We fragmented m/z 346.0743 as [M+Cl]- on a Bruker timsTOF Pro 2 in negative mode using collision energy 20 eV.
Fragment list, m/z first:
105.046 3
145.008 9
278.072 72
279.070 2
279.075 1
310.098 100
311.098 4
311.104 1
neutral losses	ClH (hydrogen chloride) to 310.098
formula	C12H17N5O3S
smiles	COC1CC(c2ncc[nH]2)N(S(=O)(=O)c2cnn(C)c2)C1
